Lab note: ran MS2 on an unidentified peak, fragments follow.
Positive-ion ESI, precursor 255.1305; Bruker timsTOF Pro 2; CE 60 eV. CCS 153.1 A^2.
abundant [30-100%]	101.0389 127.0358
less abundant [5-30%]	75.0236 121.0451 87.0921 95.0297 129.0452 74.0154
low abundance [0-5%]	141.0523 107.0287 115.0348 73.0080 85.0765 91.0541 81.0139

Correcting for [M+H]+, the parent compound comes out at 255.1305 - 1.0073 = 254.1232 Da.
Candidates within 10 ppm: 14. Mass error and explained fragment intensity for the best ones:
C13H16F2N2O +0.6 ppm, 97%
C8H14N8O2 -2.9 ppm, 80%
C16H15FN2 +5.1 ppm, 84%
C6H13F3N8 +6.7 ppm, 81%
C13H19FN2S -8.2 ppm, 82%
Fragment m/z 127.0358 (C7H5F2+) is derivable from C13H16F2N2O only; C16H15FN2 lacks the atoms for it.
C13H16F2N2O was retained as the molecular formula: +0.6 ppm, RDBE 6, best fragment agreement.
Can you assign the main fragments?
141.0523 C8H7F2+, loss of C5H10N2O
127.0358 C7H5F2+, loss of C6H12N2O
121.0451 C8H6F+, loss of C5H11FN2O
101.0389 C8H5+, loss of C5H12F2N2O
95.0297 C6H4F+, loss of C7H13FN2O
87.0921 C4H11N2+, loss of C9H6F2O
74.0154 C6H2+, loss of C7H15F2N2O
Q: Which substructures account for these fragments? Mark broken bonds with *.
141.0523 *CCc1cc(F)ccc1F
127.0358 *Cc1cc(F)ccc1F
87.0921 *N1CCNCC1
ID: O=C(CCc1cc(F)ccc1F)N1CCNCC1  FORMULA: C13H16F2N2O
